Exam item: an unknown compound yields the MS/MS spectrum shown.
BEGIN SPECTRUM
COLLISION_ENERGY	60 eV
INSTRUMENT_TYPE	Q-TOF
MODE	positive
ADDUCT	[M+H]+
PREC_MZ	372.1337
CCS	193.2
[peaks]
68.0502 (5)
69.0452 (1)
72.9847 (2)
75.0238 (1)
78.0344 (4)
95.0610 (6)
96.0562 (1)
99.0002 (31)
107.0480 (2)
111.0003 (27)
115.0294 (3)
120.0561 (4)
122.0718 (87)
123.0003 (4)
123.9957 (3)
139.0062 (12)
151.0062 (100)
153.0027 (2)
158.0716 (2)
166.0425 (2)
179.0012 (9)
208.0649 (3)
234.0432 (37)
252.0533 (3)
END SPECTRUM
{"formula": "C17H18ClN7O", "smiles": "c1nc2n(n1)CCCC2NC(=O)c1nc(CC)n(-c2ccccc2Cl)n1"}
